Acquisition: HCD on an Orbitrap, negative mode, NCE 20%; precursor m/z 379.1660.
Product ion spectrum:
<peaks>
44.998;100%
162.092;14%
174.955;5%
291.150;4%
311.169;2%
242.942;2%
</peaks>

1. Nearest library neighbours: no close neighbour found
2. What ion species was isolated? [M+HCOO]-
3. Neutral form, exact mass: 334.1681
4. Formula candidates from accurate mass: C18H26ClF3 (+0.8 ppm), C21H22N2O2 (-1.0 ppm), C12H24FN6O2P (-1.3 ppm), C15H28Cl2N4 (-3.9 ppm), C18H23FN2O3 (-4.4 ppm); 19 CHNOPSFCl formulas within 5 ppm
5. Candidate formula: C21H22N2O2
6. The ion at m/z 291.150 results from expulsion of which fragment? C3H4O3
7. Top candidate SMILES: CC(=O)N1C=Cc2ccccc2C1CC(=O)NC(C)c1ccccc1
